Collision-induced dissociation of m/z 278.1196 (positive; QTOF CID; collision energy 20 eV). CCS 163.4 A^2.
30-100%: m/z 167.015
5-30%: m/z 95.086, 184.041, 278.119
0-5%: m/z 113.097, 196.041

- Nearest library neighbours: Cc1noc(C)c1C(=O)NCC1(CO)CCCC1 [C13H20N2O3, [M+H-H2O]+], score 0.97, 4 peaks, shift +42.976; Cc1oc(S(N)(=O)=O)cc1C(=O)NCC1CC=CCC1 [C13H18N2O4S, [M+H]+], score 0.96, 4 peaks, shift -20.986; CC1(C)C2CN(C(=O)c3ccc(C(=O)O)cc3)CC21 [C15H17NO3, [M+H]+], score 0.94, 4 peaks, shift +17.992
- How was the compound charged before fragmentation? [M+H]+
- Possible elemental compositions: C10H20ClN5S (-1.7 ppm), C15H16FNO3 (+3.3 ppm), C8H13F2N7O2 (+8.8 ppm); 22 CHNOPSFCl formulas within 10 ppm
- What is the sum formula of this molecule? C15H16FNO3
- Formula, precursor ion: C15H17FNO3+
- Interpreted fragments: 184.041 C8H7FNO3+; 167.015 C8H4FO3+; 95.086 C7H11+
- Title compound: 4-[({[1,1'-bi(cyclopropane)]-1-yl}methyl)carbamoyl]-3-fluorobenzoic acid
- Proposed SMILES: O=C(O)c1ccc(C(=O)NCC2(C3CC3)CC2)c(F)c1
